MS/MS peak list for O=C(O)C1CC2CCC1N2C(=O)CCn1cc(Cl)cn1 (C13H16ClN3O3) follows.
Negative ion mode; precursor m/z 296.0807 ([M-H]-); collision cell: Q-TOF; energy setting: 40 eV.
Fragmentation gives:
large (> 30 %): 100.9914 [C3H2ClN2-],140.0718 [C7H10NO2-]
medium (5–30 %): 194.0820 [C10H12NO3-],96.0458 [C5H6NO-]
small (≤ 5 %): 70.0295 [C3H4NO-]
CCS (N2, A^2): 166.4
